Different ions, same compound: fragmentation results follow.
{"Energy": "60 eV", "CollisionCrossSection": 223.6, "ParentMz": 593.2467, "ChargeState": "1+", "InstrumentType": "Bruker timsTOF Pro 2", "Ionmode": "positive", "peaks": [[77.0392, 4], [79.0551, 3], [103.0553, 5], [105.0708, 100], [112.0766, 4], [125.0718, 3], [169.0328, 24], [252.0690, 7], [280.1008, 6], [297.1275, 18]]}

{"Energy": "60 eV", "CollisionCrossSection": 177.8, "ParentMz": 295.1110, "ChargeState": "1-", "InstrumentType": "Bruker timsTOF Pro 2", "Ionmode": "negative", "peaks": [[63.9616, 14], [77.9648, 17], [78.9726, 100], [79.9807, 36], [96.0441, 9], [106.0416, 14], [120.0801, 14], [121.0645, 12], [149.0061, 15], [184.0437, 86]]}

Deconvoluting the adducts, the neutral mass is 296.1197 from 593.2467 as [2M+H]+, 296.1183 from 295.1110 as [M-H]-.
What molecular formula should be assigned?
C14H20N2O3S
Fragmentation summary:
from the [M-H]- precursor, 184.0437 C8H10NO2S-; 149.0061 C8H5OS-; 79.9807 H2NO2S-; 78.9726 HNO2S-; 77.9648 NO2S-
Annotation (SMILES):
CCc1ccccc1S(=O)(=O)NC1CCNC(=O)CC1
